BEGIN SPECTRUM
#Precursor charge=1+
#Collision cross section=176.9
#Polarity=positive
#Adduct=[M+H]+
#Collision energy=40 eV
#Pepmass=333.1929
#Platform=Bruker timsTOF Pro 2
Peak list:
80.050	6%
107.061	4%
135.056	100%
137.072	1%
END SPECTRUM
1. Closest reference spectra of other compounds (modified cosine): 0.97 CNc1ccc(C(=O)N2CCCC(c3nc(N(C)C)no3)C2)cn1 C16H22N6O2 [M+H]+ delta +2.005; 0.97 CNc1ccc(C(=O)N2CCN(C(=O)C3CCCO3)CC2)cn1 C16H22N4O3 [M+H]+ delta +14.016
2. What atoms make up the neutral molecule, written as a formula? C17H24N4O3
3. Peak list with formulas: 135.056 C7H7N2O+; 107.061 C6H7N2+; 80.050 C5H6N+
4. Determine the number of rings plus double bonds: 8
5. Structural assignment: CNc1ccc(C(=O)N2CCC(C3CCC(C(N)=O)O3)CC2)cn1
6. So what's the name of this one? (2R,5S)-5-{1-[6-(methylamino)pyridine-3-carbonyl]piperidin-4-yl}oxolane-2-carboxamide
